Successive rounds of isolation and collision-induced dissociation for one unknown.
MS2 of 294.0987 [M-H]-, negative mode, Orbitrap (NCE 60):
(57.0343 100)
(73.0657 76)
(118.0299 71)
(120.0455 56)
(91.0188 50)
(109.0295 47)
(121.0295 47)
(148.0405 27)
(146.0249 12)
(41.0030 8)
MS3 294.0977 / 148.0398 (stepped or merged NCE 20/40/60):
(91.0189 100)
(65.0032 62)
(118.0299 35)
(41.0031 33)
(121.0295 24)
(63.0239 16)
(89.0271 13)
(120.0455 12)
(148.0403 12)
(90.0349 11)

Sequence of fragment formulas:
C14H16NO6-, minus C6H10O4 gives C8H6NO2-
Q: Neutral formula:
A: C14H17NO6
Q: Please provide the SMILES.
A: CC(C)(C)OC(=O)NC(C(=O)O)c1ccc2c(c1)OCO2
